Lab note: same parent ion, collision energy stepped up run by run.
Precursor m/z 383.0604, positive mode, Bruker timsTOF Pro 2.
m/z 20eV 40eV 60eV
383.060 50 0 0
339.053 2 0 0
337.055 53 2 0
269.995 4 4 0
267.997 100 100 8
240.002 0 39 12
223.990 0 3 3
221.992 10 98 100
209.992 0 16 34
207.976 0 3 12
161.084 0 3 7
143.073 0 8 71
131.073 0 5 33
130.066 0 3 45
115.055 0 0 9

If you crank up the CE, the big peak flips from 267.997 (C11H11BrNO2+) to 221.992 (C10H9BrN+).
1. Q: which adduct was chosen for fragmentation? [M+H]+
2. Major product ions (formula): 337.055 C15H18BrN2O2+, 267.997 C11H11BrNO2+, 240.002 C10H11BrNO+, 221.992 C10H9BrN+, 209.992 C9H9BrN+, 207.976 C9H7BrN+, 143.073 C10H9N+, 131.073 C9H9N+
3. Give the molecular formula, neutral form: C16H19BrN2O4
4. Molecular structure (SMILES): O=C(O)C1CCN(CC(=O)N2CCOCC2)c2ccc(Br)cc21
